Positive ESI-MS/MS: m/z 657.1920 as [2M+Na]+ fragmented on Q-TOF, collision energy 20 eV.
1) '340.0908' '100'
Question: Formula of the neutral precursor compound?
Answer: C15H15N3O5
Question: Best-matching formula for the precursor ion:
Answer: C30H30N6NaO10+
